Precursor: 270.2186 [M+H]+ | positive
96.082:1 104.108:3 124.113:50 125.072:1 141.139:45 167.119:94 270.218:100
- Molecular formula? C14H27N3O2
- Substance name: 3-[(2S)-1-hydroxy-3-methylbutan-2-yl]-1-[1-(prop-2-en-1-yl)piperidin-4-yl]urea
- What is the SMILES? C=CCN1CCC(NC(=O)NC(CO)C(C)C)CC1
- Instrument: Bruker timsTOF Pro 2
- Energy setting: 20 eV
- CCS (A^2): 166.0
